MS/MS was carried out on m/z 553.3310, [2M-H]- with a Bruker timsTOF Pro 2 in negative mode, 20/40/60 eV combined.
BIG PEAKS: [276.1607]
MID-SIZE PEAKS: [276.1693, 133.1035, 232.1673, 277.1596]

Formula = C16H23NO3
Fragments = 276.1607 C16H22NO3-; 133.1035 C10H13-
Rdbe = 6
Smiles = OC(=O)C(NC(=O)c1ccc(C(C)(C)C)cc1)C(C)C
Name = 2-[(4-tert-butylphenyl)formamido]-3-methylbutanoic acid
